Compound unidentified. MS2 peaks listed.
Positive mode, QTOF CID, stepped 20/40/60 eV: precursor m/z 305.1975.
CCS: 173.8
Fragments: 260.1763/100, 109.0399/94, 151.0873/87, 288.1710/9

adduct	[M+H]+
formula	C16H24N4O2
smiles	Cc1cc(C(=O)N2CC3CCCC3C2C(N)=O)nn1C(C)C
